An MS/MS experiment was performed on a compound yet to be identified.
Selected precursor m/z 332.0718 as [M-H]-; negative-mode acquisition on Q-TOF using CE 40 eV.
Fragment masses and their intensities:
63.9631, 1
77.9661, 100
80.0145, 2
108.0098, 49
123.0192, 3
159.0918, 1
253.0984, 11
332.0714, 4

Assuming [M-H]-, subtracting the adduct gives 332.0718 + 1.0073 = 333.0791 Da for the neutral.
Accurate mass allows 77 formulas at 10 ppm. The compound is C15H15N3O4S (+2.3 ppm, 10 rings plus double bonds).
Fragment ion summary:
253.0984 C15H13N2O2-, loss of HNO2S
77.9661 NO2S-, loss of C15H14N2O2
Substructure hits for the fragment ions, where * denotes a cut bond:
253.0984 *c1cc(-c2nc(CCCc3ccccc3)no2)co1
77.9661 *S(N)(=O)=O
Solution: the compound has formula C15H15N3O4S and SMILES o1cc(-c2nc(CCCc3ccccc3)no2)cc1S(N)(=O)=O.
Remember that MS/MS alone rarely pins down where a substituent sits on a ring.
